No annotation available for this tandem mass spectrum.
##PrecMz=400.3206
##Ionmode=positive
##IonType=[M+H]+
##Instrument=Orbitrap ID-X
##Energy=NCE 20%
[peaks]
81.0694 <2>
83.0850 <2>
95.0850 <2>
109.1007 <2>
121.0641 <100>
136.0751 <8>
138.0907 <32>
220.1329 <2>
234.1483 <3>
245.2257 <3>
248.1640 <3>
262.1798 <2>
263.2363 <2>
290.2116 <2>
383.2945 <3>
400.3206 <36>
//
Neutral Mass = 399.3137
Precursor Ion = C26H42NO2+
Fragments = 138.0907 C8H12NO+, 136.0751 C8H10NO+, 121.0641 C8H9O+
Formula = C26H41NO2
Rdbe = 7
Class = Benzenoids / Phenol ethers
Np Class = Fatty acids > Fatty amides > N-acyl amines
Groups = amide, methoxy, benzene ring, long alkyl chain
Smiles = C(CCCCCC=CCC=CCCCCC)CC(=O)NCc1cccc(OC)c1
Name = (9Z,12Z)-N-(3-Methoxybenzyl)Octadeca-9,12-Dienamide
